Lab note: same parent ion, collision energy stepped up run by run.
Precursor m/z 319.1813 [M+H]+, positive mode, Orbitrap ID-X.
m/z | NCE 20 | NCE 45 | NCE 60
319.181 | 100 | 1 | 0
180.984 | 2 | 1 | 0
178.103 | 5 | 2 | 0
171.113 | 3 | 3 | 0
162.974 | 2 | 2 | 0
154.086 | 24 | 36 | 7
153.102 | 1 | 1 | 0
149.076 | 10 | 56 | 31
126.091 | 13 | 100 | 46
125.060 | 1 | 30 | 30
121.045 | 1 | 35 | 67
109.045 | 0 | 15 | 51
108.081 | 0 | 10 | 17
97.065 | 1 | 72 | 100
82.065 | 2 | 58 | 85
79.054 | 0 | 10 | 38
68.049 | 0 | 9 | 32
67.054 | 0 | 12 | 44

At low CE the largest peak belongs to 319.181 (C18H24FN2O2+); by high CE, 97.065 (C6H9O+) is largest.
Question: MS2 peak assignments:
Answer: 154.086 C8H12NO2+, 149.076 C10H10F+, 126.091 C7H12NO+, 125.060 C7H9O2+, 121.045 C8H6F+, 109.045 C7H6F+, 108.081 C7H10N+, 97.065 C6H9O+
Question: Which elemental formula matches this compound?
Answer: C18H23FN2O2
Question: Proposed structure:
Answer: C1COCC2(C(=O)NCC3(c4ccc(F)cc4)CC3)CNCC12
